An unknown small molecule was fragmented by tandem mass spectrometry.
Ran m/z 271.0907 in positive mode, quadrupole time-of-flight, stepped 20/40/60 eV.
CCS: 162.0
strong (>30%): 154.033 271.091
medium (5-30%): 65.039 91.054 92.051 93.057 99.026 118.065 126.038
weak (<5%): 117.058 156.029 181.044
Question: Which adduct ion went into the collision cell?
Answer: [M+H]+
Question: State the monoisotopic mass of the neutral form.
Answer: 270.0827
Question: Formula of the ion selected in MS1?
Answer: C15H15N2OS+
Question: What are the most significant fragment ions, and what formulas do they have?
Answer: 181.044 C8H9N2OS+, 91.054 C7H7+, 65.039 C5H5+
Question: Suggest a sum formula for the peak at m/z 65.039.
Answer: C5H5+
Question: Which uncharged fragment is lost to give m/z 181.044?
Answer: C7H6
Question: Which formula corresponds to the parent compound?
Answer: C15H14N2OS
Question: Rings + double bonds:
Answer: 10
Question: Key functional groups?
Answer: benzene ring; thiophene; pyrimidine
Question: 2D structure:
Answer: Cc1ccccc1Oc1ncnc2sc(C)c(C)c12
